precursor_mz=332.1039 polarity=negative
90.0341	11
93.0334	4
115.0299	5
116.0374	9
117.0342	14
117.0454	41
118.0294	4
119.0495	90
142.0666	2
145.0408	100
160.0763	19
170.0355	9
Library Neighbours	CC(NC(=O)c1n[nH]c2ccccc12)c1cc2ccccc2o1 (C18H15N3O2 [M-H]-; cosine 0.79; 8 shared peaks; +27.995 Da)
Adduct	[M-H]-
Formula	C19H15N3O3
Precursor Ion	C19H14N3O3-
Smiles	CC(NC(=O)c1n[nH]c2ccccc2c1=O)c1cc2ccccc2o1
Instrument	Bruker timsTOF Pro 2
Collision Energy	60 eV
Ccs	195.5
